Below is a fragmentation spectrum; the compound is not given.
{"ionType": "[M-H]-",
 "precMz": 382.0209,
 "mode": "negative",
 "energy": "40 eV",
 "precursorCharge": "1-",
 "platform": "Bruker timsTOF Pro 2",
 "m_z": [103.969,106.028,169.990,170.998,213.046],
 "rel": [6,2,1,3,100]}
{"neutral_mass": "383.0277", "formula": "C14H14ClN5O2S2", "rdbe": "10", "groups": "sulfonamide; benzene ring; imidazole; aryl chloride", "smiles": "CC(C)n1cnc(S(=O)(=O)Nc2nc(-c3ccccc3Cl)ns2)c1"}
